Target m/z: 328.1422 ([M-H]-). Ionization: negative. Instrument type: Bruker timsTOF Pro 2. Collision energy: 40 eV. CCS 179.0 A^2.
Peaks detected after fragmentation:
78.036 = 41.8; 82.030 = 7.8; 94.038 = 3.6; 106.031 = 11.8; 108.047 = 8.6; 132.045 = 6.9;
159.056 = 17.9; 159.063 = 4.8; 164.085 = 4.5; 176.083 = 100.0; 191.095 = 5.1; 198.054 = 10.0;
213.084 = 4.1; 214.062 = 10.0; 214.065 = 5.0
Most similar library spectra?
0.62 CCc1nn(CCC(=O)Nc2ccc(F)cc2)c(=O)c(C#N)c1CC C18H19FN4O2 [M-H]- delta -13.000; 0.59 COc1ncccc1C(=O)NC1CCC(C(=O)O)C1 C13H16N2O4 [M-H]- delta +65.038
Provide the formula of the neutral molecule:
C16H19N5O3
What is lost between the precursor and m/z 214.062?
C5H10N2O
Q: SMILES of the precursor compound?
COc1ncccc1C(=O)NC1CCC(=O)NC1c1ccnn1C
